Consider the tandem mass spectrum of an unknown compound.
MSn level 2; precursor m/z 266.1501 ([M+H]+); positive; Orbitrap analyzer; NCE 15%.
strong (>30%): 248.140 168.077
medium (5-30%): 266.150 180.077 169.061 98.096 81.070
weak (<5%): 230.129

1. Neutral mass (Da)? 265.1426
2. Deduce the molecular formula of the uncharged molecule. C13H19N3O3
3. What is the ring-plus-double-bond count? 6
4. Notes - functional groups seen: amide, alcohol
5. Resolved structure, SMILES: Cc1n[nH]c(=O)c(C(=O)NCC2CCCC2O)c1C
